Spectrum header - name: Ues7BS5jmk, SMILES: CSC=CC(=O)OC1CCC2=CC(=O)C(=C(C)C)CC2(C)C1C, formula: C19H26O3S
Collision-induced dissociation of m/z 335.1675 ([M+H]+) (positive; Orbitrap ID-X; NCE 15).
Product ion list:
101.0052/0.02 C4H5OS+ | 147.0804/0.13 C10H11O+ | 161.0961/0.08 C11H13O+ | 175.1120/0.03 C12H15O+ | 217.1591/1.00 C15H21O+
335.1699/0.03
